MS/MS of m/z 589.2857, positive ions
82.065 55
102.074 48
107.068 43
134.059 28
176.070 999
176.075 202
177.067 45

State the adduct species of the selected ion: [2M+H]+. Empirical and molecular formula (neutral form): C15H19FN2O3. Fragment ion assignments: 176.075 C10H9FN2+; 176.070 C10H10NO2+; 82.065 C5H8N+. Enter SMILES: CC(=O)NCc1ccc(C(=O)N2CC(F)CC2CO)cc1. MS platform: Bruker timsTOF Pro 2. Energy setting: 60 eV.
